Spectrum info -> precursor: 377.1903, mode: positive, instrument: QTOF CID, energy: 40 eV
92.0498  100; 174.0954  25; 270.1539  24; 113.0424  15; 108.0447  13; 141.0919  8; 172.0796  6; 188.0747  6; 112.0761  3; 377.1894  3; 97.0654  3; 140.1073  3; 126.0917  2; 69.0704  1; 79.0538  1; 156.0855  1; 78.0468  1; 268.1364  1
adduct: [M+H]+
neutral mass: 376.1821
formula: C20H28N2O3S
fragments: 141.0919 C8H13O2+, 108.0447 C6H6NO+, 92.0498 C6H6N+
groups: amide, benzene ring, morpholine
smiles: O=C(C1CCCC1)N1CCOC2(CCS(=O)(=Nc3ccccc3)CC2)C1
